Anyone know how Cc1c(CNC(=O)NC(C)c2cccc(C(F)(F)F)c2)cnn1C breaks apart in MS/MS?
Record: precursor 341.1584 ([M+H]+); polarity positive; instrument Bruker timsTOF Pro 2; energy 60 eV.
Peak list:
strong (>30%): 109.077 [C6H9N2+]
medium (5-30%): 97.077 [C5H9N2+] 133.046
weak (<5%): 152.083 [C7H10N3O+] 153.052
Ion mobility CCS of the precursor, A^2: 171.0
